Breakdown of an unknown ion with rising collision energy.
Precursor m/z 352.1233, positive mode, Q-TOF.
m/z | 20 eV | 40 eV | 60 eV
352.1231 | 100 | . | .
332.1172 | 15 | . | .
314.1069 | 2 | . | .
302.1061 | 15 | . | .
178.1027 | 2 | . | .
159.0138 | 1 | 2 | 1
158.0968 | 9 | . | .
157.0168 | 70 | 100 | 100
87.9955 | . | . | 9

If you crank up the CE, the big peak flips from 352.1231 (C17H20ClFN3O2+) to 157.0168 (C6H6ClN2O+).
adduct: [M+H]+
fragments: 332.1172 C17H19ClN3O2+, 157.0168 C6H6ClN2O+
formula: C17H19ClFN3O2
smiles: Cc1c(Cl)c(C(=O)N2CC(c3ccccc3)C(F)(CO)C2)nn1C
name: [1-(4-chloro-1,5-dimethyl-1H-pyrazole-3-carbonyl)-3-fluoro-4-phenylpyrrolidin-3-yl]methanol
